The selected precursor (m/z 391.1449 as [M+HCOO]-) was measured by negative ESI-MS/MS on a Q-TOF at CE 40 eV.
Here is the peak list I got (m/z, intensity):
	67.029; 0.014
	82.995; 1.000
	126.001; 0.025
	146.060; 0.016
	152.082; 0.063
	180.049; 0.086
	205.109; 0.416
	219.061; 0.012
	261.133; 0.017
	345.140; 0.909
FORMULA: C17H22N4O2S
SMILES: n1ccc(C(=O)N2CCC(NC(=O)c3ccsc3)CC2)n1C(C)C
